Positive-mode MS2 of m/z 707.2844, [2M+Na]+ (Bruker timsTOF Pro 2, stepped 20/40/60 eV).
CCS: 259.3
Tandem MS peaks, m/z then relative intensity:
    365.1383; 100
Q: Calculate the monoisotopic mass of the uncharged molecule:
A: 342.1481
Q: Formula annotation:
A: C21H18N4O
